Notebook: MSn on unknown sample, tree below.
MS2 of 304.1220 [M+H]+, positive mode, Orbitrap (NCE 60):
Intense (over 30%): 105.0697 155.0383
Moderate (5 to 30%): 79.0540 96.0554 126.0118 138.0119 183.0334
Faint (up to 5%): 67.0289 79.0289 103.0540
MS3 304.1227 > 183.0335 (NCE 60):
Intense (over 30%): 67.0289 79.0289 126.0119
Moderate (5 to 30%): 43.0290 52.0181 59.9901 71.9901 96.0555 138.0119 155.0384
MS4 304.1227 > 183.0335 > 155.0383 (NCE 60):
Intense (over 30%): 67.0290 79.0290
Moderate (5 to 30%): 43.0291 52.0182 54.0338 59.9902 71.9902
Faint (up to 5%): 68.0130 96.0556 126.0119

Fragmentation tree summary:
C14H18N5OS+ -(C8H11N)-> C6H7N4OS+ -(CO)-> C5H7N4S+
Formula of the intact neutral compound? C14H17N5OS. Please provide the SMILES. CC(NC(=O)CSc1nc(N)cc(N)n1)c1ccccc1. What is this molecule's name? 2-[(4,6-diaminopyrimidin-2-yl)sulfanyl]-N-(1-phenylethyl)acetamide.
